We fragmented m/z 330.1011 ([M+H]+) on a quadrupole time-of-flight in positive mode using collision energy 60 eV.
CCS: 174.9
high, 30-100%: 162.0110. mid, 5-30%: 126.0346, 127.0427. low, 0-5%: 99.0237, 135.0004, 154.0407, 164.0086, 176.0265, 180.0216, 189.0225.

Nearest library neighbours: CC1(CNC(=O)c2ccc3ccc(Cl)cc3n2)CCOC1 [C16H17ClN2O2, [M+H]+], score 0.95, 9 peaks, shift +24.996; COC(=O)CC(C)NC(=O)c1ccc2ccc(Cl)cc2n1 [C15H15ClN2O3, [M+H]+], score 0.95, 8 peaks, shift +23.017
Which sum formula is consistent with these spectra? C17H16ClN3O2
Give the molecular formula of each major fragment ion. 162.0110 C9H5ClN+, 127.0427 C9H5N+, 126.0346 C9H4N+
Best-matching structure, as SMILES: O=C(NC1CN(C(=O)c2ccc3ccc(Cl)cc3n2)C1)C1CC1
